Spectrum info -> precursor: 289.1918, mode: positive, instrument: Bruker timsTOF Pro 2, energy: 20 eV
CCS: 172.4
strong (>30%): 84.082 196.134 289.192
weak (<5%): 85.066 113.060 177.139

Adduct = [M+H]+
Candidate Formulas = C17H24N2O2 (+2.6 ppm), C15H29O3P (-3.2 ppm), C14H28N2O2S (-9.1 ppm); 11 CHNOPSFCl formulas within 10 ppm
Formula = C17H24N2O2
Groups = amide, aniline nitrogen, benzene ring, piperidine
Smiles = C1CCN(C(=O)C2CCOCC2)CC1Nc1ccccc1
Name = 1-(oxane-4-carbonyl)-N-phenylpiperidin-3-amine
